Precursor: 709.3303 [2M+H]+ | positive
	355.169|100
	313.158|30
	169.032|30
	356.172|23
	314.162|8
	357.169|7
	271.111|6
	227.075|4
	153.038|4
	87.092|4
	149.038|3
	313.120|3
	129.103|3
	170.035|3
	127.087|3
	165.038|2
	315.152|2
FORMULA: C17H26N2O4S
FRAGMENTS: 271.111 C12H19N2O3S+; 169.032 C8H9O2S+; 153.038 C8H9OS+; 149.038 C4H9N2O2S+; 129.103 C6H13N2O+; 87.092 C4H11N2+
GROUPS: amide; sulfonamide; benzene ring; piperazine
SMILES: CCCOc1cc(C)c(C)cc1S(=O)(=O)N1CCN(C(C)=O)CC1
INSTRUMENT: Bruker timsTOF Pro 2
COLLISION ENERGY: 20/40/60 eV combined
CCS: 264.3
